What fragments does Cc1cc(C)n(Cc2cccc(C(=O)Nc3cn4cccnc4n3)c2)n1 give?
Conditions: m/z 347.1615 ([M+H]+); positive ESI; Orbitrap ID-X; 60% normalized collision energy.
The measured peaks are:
# +++ (above 30% of base peak)
147.0665, 154.0650, 155.0602, 169.0760, 208.0743, 236.0693, 250.0849, 251.0926
# ++ (5-30%)
128.0494, 156.0681, 206.0713, 223.0979
